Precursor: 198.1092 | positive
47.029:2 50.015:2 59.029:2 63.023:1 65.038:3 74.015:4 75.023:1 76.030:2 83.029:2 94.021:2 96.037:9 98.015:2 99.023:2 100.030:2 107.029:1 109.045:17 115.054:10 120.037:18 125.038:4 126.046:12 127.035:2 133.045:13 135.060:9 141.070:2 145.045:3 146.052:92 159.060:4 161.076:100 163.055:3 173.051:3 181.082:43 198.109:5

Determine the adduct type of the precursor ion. [M+H]+
Formula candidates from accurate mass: C11H13F2N (+1.6 ppm), C6H11N7O (-3.0 ppm), C8H14F3NO (-4.2 ppm); 4 CHNOPSFCl formulas within 5 ppm
Which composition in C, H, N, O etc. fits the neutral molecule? C11H13F2N
List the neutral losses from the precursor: H3N (ammonia) to 181.082
What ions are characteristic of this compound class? 109.045 = fluorobenzyl
Number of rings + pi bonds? 5
Any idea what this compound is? Mofegiline
Elucidated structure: C(N)C(=CF)CCc1ccc(F)cc1
Instrument: Orbitrap ID-X, MSn scans merged into one pseudo-MS2
CE: merged NCE 15/20/40/60
